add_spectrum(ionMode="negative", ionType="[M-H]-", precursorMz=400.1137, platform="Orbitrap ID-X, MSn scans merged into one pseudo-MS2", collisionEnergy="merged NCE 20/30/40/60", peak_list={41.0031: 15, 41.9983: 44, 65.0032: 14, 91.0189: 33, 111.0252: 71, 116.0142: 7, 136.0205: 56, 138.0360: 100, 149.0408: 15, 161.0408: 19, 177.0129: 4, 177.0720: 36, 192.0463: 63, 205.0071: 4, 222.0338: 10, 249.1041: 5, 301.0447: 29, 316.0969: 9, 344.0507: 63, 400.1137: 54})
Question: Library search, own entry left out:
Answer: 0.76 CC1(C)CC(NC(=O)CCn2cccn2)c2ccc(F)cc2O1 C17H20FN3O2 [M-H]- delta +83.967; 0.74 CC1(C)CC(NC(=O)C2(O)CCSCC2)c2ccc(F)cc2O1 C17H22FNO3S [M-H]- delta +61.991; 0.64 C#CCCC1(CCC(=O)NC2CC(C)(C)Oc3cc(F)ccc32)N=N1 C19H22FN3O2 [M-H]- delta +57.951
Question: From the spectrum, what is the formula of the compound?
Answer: C20H20FN3O3S
Question: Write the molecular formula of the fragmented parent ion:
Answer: C20H19FN3O3S-
Question: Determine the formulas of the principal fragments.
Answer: 344.0507 C16H11FN3O3S-, 138.0360 C7H5FNO-, 111.0252 C6H4FO-
Question: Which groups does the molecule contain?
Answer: amide; benzene ring; thiophene; aryl fluoride
Question: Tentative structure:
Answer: c1ccc(-c2noc(CCC(=O)NC3CC(C)(C)Oc4cc(F)ccc43)n2)s1
